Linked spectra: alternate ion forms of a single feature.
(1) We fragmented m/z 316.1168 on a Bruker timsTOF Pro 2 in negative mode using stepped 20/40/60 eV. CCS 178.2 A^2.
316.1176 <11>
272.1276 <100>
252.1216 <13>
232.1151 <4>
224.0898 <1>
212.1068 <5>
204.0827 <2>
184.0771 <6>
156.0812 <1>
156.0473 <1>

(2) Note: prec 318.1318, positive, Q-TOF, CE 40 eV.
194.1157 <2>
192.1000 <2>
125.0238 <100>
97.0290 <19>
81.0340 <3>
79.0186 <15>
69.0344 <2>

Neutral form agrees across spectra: 317.1241 from 316.1168 as [M-H]-, 317.1245 from 318.1318 as [M+H]+.
- Which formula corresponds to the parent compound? C15H18F3NO3
- What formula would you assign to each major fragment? from the [M-H]- precursor, 272.1276 C14H17F3NO-; 212.1068 C14H14NO-; 184.0771 C12H10NO-
- Give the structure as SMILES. O=C(O)c1ccc(CN2CCC(C(F)(F)F)C3(CCC3)C2)o1
- Annotated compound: 5-{[9-(trifluoromethyl)-6-azaspiro[3.5]nonan-6-yl]methyl}furan-2-carboxylic acid
